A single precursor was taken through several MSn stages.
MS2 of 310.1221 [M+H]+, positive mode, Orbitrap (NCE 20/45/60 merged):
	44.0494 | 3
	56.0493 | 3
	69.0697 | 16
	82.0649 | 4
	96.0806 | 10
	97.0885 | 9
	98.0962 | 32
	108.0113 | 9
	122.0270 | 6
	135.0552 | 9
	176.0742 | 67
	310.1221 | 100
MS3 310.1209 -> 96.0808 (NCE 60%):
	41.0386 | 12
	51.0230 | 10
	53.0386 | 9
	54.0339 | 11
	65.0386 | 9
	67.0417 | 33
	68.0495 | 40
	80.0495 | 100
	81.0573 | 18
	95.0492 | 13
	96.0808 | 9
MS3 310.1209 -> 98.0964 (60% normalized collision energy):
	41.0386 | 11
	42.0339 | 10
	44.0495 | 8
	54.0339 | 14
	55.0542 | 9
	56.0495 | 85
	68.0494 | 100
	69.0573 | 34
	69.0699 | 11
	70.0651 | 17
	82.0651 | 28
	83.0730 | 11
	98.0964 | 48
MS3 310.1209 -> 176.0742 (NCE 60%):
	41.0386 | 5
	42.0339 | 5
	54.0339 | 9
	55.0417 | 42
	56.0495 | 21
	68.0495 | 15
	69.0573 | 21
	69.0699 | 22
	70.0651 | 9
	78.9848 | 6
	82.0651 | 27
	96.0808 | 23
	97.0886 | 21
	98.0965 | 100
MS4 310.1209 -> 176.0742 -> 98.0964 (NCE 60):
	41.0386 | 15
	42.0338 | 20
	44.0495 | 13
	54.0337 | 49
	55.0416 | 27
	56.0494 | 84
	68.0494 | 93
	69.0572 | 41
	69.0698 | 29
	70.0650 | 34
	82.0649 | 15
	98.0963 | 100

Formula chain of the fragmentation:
C14H20N3O3S+ -(C8H10N2O3S)-> C6H10N+
C14H20N3O3S+ -(C8H8N2O3S)-> C6H12N+
C14H20N3O3S+ -(C7H6N2O)-> C7H14NO2S+ -(CH2O2S)-> C6H12N+
Question: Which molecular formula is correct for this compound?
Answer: C14H19N3O3S
Question: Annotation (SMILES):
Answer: C(Nc1nc2ccccc2o1)C1CCN(S(C)(=O)=O)CC1
